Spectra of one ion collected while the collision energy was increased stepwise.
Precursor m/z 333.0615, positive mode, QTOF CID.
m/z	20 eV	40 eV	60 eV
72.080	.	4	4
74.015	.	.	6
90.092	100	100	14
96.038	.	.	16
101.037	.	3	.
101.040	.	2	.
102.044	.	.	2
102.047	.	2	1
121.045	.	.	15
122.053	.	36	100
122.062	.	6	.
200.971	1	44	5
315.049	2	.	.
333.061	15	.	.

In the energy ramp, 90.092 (C4H12NO+) starts as the base peak and 122.053 (C8H7F+) ends as it.
How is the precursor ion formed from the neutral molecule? [M+H]+
Annotated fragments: 200.971 C8H7BrF+, 122.053 C8H7F+, 121.045 C8H6F+, 96.038 C6H5F+, 90.092 C4H12NO+
Neutral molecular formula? C13H18BrFN2O2
Which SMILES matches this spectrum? CCC(CO)NC(=O)NCCc1ccc(F)c(Br)c1
